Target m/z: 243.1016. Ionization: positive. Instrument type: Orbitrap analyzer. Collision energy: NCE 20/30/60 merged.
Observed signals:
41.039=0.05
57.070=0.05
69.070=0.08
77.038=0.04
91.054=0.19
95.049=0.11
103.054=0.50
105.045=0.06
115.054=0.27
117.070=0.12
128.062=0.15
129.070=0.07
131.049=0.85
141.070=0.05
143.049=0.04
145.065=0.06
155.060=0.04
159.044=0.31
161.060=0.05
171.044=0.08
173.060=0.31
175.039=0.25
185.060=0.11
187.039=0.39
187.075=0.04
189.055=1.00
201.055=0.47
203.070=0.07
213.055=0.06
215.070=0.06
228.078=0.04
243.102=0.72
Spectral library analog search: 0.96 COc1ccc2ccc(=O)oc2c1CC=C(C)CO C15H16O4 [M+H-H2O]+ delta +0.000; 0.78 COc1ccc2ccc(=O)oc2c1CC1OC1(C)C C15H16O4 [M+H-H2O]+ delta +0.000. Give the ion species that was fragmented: [M+H-H2O]+. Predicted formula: C15H16O4. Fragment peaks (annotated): 189.055 C11H9O3+; 131.049 C9H7O+; 103.054 C8H7+. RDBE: 8. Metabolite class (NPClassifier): Shikimates and Phenylpropanoids > Coumarins. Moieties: alcohol, methoxy, benzene ring. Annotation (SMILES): C=C(C)C(O)Cc1c(OC)ccc2ccc(=O)oc12. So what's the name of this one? Auraptenol. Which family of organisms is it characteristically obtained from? Rutaceae.
